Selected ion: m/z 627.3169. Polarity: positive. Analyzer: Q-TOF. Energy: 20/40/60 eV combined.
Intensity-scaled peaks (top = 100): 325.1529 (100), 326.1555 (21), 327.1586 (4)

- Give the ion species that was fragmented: [2M+Na]+
- What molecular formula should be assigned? C17H22N2O3
